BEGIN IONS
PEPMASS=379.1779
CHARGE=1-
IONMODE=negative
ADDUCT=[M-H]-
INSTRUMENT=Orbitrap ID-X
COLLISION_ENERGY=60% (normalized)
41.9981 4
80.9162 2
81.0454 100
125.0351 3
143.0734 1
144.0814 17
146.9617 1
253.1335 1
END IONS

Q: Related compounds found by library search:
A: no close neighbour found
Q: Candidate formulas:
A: C14H29F4N2O3P (0.0 ppm), C15H29ClF4N2O2 (-0.5 ppm), C21H24N4O3 (+0.9 ppm); 35 CHNOPSFCl formulas within 5 ppm
Q: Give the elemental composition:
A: C21H24N4O3
Q: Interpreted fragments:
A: 144.0814 C10H10N-; 81.0454 C4H5N2-; 41.9981 CNO-
Q: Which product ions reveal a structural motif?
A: 41.9981 = cyanate
Q: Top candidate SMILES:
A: Cc1cc(C)c2cc(C(=O)N3CCC(n4ncc(C(=O)O)c4C)CC3)[nH]c2c1
